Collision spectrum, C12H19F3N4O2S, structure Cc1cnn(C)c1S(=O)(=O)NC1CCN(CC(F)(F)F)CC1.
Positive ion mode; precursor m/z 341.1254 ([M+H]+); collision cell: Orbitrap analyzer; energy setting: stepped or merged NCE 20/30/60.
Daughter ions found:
166.0837 100 | 55.0541 24 | 112.0367 21 | 341.1250 20 | 110.0211 10 | 138.0524 9 | 92.0304 8 | 97.0759 5 | 176.0488 4 | 67.0541 3 | 202.0644 3
